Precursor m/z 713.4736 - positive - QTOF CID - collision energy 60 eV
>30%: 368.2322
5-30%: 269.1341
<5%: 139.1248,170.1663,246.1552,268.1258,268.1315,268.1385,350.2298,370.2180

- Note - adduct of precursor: [2M+Na]+
- Give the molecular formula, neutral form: C20H31N3O2
- Identify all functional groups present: amide, alcohol, tertiary amine, benzene ring, piperazine
- Proposed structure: C1CN(C)CCN1CC(O)CN(C)C(=O)CC1CCc2ccccc21
